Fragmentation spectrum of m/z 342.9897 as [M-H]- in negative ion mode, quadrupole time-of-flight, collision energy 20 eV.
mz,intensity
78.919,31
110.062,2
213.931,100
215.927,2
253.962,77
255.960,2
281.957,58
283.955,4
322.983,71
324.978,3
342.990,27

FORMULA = C13H11BrF2N2O2
NEUTRAL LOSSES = FH (hydrogen fluoride) to 322.983
DIAGNOSTIC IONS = 78.919 = bromide
RDBE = 8
SMILES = Cc1noc(C)c1CC(=O)Nc1cc(Br)c(F)cc1F
NAME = N-(5-bromo-2,4-difluorophenyl)-2-(3,5-dimethyl-1,2-oxazol-4-yl)acetamide
